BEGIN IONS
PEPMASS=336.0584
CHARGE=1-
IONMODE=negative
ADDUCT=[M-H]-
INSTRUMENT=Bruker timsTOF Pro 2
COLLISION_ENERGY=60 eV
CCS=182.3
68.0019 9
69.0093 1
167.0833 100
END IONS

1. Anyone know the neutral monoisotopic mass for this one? 337.0652
2. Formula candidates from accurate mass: C8H7F4N9O2 (-0.6 ppm), C15H16ClN3O2S (+1.5 ppm), C13H12FN5O3S (+3.5 ppm), C11H22Cl2FNO3S (-7.3 ppm); 95 CHNOPSFCl formulas within 10 ppm
3. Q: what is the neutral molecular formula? C15H16ClN3O2S
4. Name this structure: N-[3-(3-chlorophenyl)-1,2,4-thiadiazol-5-yl]-4-methyloxane-4-carboxamide
5. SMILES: CC1(C(=O)Nc2nc(-c3cccc(Cl)c3)ns2)CCOCC1
